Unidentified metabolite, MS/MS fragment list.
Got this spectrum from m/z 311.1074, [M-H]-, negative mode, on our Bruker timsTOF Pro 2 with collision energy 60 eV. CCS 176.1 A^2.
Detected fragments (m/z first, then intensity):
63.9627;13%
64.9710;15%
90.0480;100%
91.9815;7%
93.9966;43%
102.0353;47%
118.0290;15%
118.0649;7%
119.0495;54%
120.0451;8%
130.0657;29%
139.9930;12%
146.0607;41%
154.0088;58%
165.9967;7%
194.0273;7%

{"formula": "C14H20N2O4S", "smiles": "CNS(=O)(=O)c1ccc(CN2CCCC2(C)C(=O)O)cc1"}
